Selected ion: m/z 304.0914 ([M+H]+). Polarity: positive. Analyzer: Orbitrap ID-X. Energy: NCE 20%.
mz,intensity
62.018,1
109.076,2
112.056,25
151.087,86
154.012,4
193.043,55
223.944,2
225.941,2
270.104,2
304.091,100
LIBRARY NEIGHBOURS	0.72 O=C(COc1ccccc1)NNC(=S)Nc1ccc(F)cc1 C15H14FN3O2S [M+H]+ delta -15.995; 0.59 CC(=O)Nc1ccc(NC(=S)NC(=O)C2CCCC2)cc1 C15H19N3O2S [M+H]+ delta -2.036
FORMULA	C15H14FN3OS
SMILES	CC(=O)Nc1ccc(NC(=S)Nc2ccc(F)cc2)cc1
